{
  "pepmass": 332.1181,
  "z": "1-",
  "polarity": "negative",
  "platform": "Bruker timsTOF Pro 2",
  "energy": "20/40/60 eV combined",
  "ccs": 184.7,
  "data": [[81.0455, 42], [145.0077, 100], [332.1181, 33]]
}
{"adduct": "[M-H]-", "neutral_mass": "333.1259", "candidate_formulas": "C15H19N5O2S (-1.7 ppm), C10H22F2N3O5P (-3.4 ppm), C12H20FN5O3S (-5.1 ppm); 56 CHNOPSFCl formulas within 10 ppm", "formula": "C15H19N5O2S", "precursor_ion": "C15H18N5O2S-", "groups": "aniline nitrogen, sulfonamide, benzene ring, imidazole, pyrazole", "smiles": "Cn1cc(S(=O)(=O)Nc2ccc3[nH]c(C(C)(C)C)nc3c2)cn1"}
